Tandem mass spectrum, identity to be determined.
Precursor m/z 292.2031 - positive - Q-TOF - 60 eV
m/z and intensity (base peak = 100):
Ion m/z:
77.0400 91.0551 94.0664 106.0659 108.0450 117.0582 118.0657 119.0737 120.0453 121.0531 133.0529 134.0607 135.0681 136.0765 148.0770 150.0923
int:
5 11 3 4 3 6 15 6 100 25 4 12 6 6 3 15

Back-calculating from [M+H]+, 292.2031 - 1.0073 yields a neutral mass of 291.1958 Da.
At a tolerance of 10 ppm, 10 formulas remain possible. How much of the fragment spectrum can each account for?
C16H25N3O2 +3.9 ppm, 98%
C11H26ClN7 +6.9 ppm, 75%
C11H23F2N7 -8.5 ppm, 7%
C9H22FN9O +9.2 ppm, 25%
C21H25N -9.9 ppm, 20%
Looks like C16H25N3O2 is the answer: fragments fit, +3.9 ppm, RDBE 6.
Formulas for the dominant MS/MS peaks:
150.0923 C9H12NO+, loss of C7H14N2O
136.0765 C8H10NO+, loss of C8H16N2O
134.0607 C8H8NO+, loss of C8H18N2O
121.0531 C7H7NO+, loss of C9H19N2O
120.0453 C7H6NO+, loss of C9H20N2O
118.0657 C8H8N+, loss of C8H18N2O2
91.0551 C7H7+, loss of C9H19N3O2
For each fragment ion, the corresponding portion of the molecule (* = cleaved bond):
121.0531 *N(*)c1ccccc1OC
120.0453 *N(*)c1ccccc1OC
In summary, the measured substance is COc1ccccc1N1CCN(C(=O)C(C)(C)CN)CC1, of composition C16H25N3O2.
Heads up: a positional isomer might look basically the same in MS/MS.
